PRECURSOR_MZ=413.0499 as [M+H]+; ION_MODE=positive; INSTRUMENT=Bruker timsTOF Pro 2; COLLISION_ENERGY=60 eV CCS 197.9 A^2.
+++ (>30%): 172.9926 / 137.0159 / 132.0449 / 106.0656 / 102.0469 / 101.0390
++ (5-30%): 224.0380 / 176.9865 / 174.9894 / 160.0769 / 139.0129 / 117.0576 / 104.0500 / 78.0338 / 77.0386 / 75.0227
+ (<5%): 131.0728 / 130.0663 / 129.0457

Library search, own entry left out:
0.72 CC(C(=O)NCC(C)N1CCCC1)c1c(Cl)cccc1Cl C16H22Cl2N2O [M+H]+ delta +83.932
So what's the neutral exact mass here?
412.0415
Candidate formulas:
C18H18Cl2N2O3S (+2.7 ppm), C19H11Cl2FN6 (+4.8 ppm), C12H13FN2O13 (+6.0 ppm), C19H12F4O4S (+8.2 ppm); 285 CHNOPSFCl formulas within 10 ppm
Molecular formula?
C18H18Cl2N2O3S
Output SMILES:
O=C(NCCc1ccc(Cl)cc1Cl)c1ccc(N2CCCS2(=O)=O)cc1
